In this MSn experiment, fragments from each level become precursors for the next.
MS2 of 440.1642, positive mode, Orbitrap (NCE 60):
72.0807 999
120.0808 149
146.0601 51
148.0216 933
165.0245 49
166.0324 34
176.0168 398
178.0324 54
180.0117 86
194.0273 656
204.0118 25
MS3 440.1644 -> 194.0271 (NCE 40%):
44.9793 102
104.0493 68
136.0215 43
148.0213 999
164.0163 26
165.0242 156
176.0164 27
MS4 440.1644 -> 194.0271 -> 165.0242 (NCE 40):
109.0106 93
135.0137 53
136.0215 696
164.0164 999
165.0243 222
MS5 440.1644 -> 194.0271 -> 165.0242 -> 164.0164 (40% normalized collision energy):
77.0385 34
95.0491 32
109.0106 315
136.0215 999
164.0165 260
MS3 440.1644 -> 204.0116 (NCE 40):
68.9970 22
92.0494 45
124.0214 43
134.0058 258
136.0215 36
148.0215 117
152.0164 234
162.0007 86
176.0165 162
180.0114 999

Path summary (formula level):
C23H26N3O4S+ -(C14H18N2O2)-> C9H8NO2S+ -(CHO)-> C8H7NOS+ -(H)-> C8H6NOS+
C23H26N3O4S+ -(C13H20N2O2)-> C10H6NO2S+
- Anyone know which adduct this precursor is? [M+H]+
- Predicted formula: C23H25N3O4S
- Enter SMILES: O=C(NC(Cc1ccccc1)C(=O)N1CCCC1)C(O)C(O)c1nc2ccccc2s1
